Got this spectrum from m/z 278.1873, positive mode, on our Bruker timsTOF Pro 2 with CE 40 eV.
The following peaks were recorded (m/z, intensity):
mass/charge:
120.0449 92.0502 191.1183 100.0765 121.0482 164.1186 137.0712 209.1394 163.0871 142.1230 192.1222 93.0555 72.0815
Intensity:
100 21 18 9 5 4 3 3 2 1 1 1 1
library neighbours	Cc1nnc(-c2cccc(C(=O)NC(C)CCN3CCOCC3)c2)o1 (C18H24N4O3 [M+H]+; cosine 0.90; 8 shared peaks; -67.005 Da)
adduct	[M+H]+
neutral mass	277.1790
formula	C15H23N3O2
fragments	191.1183 C11H15N2O+, 120.0449 C7H6NO+, 92.0502 C6H6N+
diagnostic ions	100.0765 = methylene-morpholinium
rdbe	6
smiles	c1cncc(CC(=O)NC(C)CCN2CCOCC2)c1
